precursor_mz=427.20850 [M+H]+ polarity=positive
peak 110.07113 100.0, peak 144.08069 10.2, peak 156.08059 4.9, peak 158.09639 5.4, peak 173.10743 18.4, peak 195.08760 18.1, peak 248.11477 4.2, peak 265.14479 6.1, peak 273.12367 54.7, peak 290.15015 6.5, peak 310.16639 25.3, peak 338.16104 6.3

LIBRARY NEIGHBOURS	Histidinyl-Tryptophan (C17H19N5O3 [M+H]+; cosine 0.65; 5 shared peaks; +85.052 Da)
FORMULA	C21H26N6O4
PRECURSOR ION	C21H27N6O4+
FRAGMENTS	310.16639 C17H20N5O+, 273.12367 C15H17N2O3+, 195.08760 C8H11N4O2+, 173.10743 C11H13N2+, 110.07113 C5H8N3+
SMILES	Cc1[nH]c2ccccc2c1CC(NC(=O)C(N)Cc1cnc[nH]1)C(=O)NC(C)C(=O)O
NAME	His-[D-2-ME-Trp]-Ala
INSTRUMENT	Orbitrap ID-X
COLLISION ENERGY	NCE 30%
